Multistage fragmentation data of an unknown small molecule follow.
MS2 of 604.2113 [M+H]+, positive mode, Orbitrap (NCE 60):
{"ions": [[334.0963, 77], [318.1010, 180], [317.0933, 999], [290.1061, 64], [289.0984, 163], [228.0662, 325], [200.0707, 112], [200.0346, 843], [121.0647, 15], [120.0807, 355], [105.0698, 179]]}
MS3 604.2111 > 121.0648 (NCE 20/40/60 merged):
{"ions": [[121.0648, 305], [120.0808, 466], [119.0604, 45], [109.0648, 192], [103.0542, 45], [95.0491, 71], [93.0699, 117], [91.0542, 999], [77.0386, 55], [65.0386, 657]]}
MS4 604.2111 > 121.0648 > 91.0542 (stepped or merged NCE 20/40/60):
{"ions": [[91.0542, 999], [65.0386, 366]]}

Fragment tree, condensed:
C32H34N3O7S+ -(C24H25N3O6S)-> C8H9O+ -(CH2O)-> C7H7+
- Candidate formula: C32H33N3O7S
- Tentative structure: CCOc1c2c(c(OCC)c3ncccc13)CN(c1ccc(CS(=O)(=O)NC(=O)Cc3ccccc3OC)cc1C)C2=O
